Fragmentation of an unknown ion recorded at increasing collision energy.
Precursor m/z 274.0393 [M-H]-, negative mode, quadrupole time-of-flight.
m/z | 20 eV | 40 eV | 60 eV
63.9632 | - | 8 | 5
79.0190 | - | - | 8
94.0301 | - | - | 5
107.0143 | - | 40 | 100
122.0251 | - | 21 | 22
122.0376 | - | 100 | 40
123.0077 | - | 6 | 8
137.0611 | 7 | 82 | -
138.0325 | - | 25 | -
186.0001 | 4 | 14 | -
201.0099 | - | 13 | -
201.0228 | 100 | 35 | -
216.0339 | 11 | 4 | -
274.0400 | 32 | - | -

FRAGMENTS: 216.0339 C8H10NO4S-, 201.0228 C8H9O4S-, 201.0099 C7H7NO4S-, 137.0611 C8H9O2-, 122.0376 C7H6O2-
FORMULA: C10H13NO6S
SMILES: COc1ccc(S(=O)(=O)NCC(=O)O)cc1OC
NAME: 2-(3,4-dimethoxybenzenesulfonamido)acetic acid
